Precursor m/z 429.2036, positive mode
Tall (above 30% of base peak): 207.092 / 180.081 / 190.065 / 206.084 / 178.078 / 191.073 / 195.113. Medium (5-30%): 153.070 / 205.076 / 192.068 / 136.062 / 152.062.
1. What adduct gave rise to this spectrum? [M+H-H2O]+
2. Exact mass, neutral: 446.2066
3. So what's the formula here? C24H26N6O3
4. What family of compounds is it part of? Benzene and substituted derivatives / Biphenyls and derivatives
5. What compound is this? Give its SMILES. CCCc1nc(C(C)(C)O)c(C(=O)O)n1Cc1ccc(-c2ccccc2-c2nn[nH]n2)cc1
6. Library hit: Olmesartan
7. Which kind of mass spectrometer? Orbitrap ID-X
8. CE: NCE 60%
